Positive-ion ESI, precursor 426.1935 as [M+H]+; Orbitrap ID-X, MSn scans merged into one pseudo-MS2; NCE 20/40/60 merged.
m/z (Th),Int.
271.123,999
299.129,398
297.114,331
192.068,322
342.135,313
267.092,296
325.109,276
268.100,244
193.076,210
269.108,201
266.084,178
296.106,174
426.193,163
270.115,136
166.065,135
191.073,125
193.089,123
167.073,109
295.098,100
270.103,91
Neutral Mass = 425.1852
Precursor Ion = C25H24N5O2+
Fragments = 342.135 C20H16N5O+, 325.109 C20H13N4O+, 299.129 C19H15N4+, 297.114 C19H13N4+, 192.068 C13H8N2+
Formula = C25H23N5O2
Rdbe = 17
Class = Organoheterocyclic compounds > Pyridines and derivatives > Phenylpyridines
Groups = amide; benzene ring; pyridine; pyrazole
Smiles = O=C(NC1CCOCC1)c1ccc(-c2cc(-c3cn[nH]c3-c3ccccn3)ccn2)cc1
